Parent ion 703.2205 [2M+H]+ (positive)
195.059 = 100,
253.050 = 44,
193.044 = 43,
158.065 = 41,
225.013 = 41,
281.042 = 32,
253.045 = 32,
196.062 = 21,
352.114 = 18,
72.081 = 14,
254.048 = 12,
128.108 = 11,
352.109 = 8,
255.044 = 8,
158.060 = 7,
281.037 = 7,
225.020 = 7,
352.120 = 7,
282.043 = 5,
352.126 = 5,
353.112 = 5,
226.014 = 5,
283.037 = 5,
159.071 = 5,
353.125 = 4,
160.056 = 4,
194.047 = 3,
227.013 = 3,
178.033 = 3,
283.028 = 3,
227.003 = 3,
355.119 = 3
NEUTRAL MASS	351.1075
FORMULA	C16H21N3O2S2
FRAGMENTS	195.059 C9H11N2OS+, 193.044 C9H9N2OS+, 158.065 C7H12NOS+
SMILES	Cc1sc2nc(CSC(C)C(=O)N3CCCC3)[nH]c(=O)c2c1C
INSTRUMENT	Bruker timsTOF Pro 2
COLLISION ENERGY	60 eV
CCS	248.8
